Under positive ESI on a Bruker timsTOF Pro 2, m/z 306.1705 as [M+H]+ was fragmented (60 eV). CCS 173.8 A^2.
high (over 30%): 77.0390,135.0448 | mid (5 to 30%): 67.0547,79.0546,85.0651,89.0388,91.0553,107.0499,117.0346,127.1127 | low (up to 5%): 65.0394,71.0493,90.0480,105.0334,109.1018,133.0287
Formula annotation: C17H23NO4
Assigned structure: CC(C)(C(=O)NCc1cccc(C(=O)O)c1)C1CCCCO1
Library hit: 3-{[2-methyl-2-(oxan-2-yl)propanamido]methyl}benzoic acid
